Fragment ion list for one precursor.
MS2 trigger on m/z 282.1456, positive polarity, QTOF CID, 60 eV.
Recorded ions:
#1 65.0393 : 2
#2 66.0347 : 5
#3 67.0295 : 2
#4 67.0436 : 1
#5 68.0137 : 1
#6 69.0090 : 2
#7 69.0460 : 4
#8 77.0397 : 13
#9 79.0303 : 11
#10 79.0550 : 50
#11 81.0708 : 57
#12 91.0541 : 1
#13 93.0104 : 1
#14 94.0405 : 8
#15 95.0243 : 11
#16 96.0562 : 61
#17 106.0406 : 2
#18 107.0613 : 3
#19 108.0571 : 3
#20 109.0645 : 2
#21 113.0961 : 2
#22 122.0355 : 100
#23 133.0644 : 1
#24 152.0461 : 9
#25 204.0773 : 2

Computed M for [M+H]+: 282.1456 - 1.0073 = 281.1383
The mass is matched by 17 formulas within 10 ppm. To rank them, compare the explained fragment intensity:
C13H19N3O4 +2.7 ppm, 99%
C11H16FN7O -6.1 ppm, 97%
C14H15N7 -2.0 ppm, 96%
C13H20ClN5 -8.5 ppm, 96%
C12H22F2NO2P +9.6 ppm, 95%
Under C13H19N3O4, m/z 152.0461 reads as C6H6N3O2+; under C11H16FN7O it has no valid formula.
Formula C13H19N3O4 matches the most product ion signal (+2.7 ppm, 6 rings plus double bonds).
Assigned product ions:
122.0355 C5H4N3O+, loss of C8H16O3
96.0562 C4H6N3+, loss of C9H14O4
95.0243 C4H3N2O+, loss of C9H17NO3
81.0708 C6H9+, loss of C7H11N3O4
79.0550 C6H7+, loss of C7H13N3O4
79.0303 C4H3N2+, loss of C9H17NO4
77.0397 C6H5+, loss of C7H15N3O4
The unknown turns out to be 2-[3-(1-methoxycyclohexaneamido)-1H-pyrazol-1-yl]acetic acid; its formula is C13H19N3O4 and its SMILES is COC1(C(=O)Nc2ccn(CC(=O)O)n2)CCCCC1.
